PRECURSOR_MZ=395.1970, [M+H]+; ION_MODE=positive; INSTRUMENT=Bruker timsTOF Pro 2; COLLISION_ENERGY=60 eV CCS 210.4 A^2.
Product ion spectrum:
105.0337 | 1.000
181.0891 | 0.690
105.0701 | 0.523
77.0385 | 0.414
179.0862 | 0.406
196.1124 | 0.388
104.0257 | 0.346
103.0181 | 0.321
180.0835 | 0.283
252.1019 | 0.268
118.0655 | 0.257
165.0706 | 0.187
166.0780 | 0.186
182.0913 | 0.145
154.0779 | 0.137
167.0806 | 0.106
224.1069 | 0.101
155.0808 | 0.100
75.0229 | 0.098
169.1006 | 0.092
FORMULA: C23H26N2O4
SMILES: N(Cc1cccc(C)c1)C(=O)c1ccc(C(=O)N2CCCC(C(=O)OC)C2)cc1
NAME: methyl (3S)-1-(4-{[(3-methylphenyl)methyl]carbamoyl}benzoyl)piperidine-3-carboxylate
